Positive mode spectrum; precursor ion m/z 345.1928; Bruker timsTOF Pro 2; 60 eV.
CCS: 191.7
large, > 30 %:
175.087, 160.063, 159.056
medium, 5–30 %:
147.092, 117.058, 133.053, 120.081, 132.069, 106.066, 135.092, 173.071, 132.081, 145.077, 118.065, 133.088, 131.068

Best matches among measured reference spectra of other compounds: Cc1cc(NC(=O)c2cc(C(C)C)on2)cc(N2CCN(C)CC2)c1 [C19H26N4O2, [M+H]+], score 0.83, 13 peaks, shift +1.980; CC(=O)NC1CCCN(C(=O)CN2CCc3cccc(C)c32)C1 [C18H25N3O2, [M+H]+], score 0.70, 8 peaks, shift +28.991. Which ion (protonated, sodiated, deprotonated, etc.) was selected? [M+H]+. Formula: C18H24N4O3. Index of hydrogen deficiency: 9. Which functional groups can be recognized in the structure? amide; methoxy; tertiary amine; aniline nitrogen; benzene ring; piperazine. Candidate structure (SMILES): COCc1cc(C(=O)Nc2cc(C)cc(N3CCN(C)CC3)c2)no1.
